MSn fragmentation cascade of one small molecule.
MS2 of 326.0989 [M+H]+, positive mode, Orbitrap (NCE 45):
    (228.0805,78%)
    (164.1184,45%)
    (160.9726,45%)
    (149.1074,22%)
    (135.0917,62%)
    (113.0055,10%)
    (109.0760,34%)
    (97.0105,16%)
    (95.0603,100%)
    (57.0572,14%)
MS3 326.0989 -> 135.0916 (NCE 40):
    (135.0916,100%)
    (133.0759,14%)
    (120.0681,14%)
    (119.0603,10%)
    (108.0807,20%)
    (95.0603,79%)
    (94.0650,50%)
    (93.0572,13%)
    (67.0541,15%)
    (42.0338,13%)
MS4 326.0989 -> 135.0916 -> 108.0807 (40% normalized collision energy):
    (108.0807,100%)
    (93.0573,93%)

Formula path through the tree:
C14H20N3O2S2+ -(C6H9NO2S2)-> C8H11N2+ -(CHN)-> C7H10N+
FORMULA: C14H19N3O2S2
SMILES: Cc1ccc(S(=O)(=O)N2CCCC(c3ccn(C)n3)C2)s1
